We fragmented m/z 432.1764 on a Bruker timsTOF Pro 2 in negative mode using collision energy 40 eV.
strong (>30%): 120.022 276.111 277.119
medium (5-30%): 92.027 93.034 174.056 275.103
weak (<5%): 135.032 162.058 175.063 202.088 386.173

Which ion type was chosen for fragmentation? [M+HCOO]-. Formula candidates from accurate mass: C20H25N3O5 (-3.2 ppm), C22H27FNO2P (+4.8 ppm), C14H31Cl2N5O3 (-5.7 ppm), C17H26FN3O6 (-6.1 ppm), C17H32Cl2FNO3 (+10.0 ppm); 80 CHNOPSFCl formulas within 10 ppm. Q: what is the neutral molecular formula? C20H25N3O5. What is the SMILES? COC(=O)N1CCC(NC(=O)c2ccc(OCc3c(C)noc3C)cc2)CC1. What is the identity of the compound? methyl 4-{4-[(3,5-dimethyl-1,2-oxazol-4-yl)methoxy]benzamido}piperidine-1-carboxylate.
